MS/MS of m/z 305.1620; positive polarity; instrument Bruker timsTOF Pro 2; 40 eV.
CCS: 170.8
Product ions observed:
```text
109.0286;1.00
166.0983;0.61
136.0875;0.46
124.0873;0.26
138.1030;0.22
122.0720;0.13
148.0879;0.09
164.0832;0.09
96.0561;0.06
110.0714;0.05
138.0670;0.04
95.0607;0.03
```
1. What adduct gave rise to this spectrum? [M+H]+
2. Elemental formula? C15H20N4O3
3. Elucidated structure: Cc1n[nH]c(C2CCOC2CN(C)C(=O)c2occc2C)n1
